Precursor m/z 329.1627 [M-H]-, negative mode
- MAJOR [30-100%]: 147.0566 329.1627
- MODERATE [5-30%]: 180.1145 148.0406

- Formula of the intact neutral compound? C17H22N4O3
- Fragment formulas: 148.0406 C8H6NO2-, 147.0566 C8H7N2O-
- Which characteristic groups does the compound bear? amide; methoxy; benzene ring; pyrazole
- Annotated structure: COc1cccc(C=NNC(=O)CCc2c(C)n[nH]c2C)c1OC
- Instrument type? Orbitrap ID-X
- CE: NCE 20%
